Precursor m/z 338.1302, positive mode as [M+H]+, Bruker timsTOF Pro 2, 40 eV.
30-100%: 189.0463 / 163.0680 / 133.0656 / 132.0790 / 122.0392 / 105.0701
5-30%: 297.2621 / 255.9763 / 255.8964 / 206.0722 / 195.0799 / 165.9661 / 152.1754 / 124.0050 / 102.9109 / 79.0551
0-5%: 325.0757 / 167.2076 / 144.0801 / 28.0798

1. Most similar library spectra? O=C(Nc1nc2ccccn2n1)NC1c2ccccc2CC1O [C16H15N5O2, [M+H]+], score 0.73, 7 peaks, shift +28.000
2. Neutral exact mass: 337.1227
3. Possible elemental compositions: C19H16FN3O2 (+0.8 ppm), C21H20ClNO (-1.2 ppm), C10H23Cl2F2N5O (-5.5 ppm), C14H25ClNO4P (+5.8 ppm); 59 CHNOPSFCl formulas within 10 ppm
4. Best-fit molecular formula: C19H16FN3O2
5. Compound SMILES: O=C(NC1c2ccccc2CC1O)c1c[nH]nc1-c1ccccc1F
